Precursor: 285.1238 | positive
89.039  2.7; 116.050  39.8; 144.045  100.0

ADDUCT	[M+H-NH3]+
NEUTRAL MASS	301.1426
CANDIDATE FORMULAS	C16H19N3O3 (+1.4 ppm), C11H22F3N3OS (-1.6 ppm), C9H24FN5OS2 (+8.1 ppm); 31 CHNOPSFCl formulas within 10 ppm
FORMULA	C16H19N3O3
FRAGMENTS	144.045 C9H6NO+; 116.050 C8H6N+
NAME	N-[(4-carbamoyloxan-4-yl)methyl]-1H-indole-6-carboxamide
SMILES	NC(=O)C1(CNC(=O)c2ccc3cc[nH]c3c2)CCOCC1
INSTRUMENT	Bruker timsTOF Pro 2
COLLISION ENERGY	40 eV
CCS	165.8
